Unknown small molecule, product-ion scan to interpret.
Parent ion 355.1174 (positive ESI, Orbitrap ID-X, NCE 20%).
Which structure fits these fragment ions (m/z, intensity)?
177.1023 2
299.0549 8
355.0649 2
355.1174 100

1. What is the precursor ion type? [M+H-H2O]+
2. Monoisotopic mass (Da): 372.1209
3. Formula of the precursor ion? C20H19O6+
4. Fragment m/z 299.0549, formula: C16H11O6+
5. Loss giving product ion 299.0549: C4H8
6. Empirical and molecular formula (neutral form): C20H20O7
7. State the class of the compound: Flavonoids / Flavones
8. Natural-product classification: Shikimates and Phenylpropanoids; Flavonoids
9. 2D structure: CC(C)(O)CCc1c(O)cc(O)c2c(=O)c(O)c(-c3ccc(O)cc3)oc12
10. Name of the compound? Noricaritin
